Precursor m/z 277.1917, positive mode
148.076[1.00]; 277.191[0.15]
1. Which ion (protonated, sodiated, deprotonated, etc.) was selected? [M+H]+
2. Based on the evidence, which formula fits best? C16H24N2O2
3. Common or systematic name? 2-(dimethylamino)-N-[(1s,3s)-3-(propan-2-yloxy)cyclobutyl]benzamide
4. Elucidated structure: CC(C)OC1CC(NC(=O)c2ccccc2N(C)C)C1
5. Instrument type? Bruker timsTOF Pro 2
6. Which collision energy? 20 eV
7. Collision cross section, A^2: 171.2
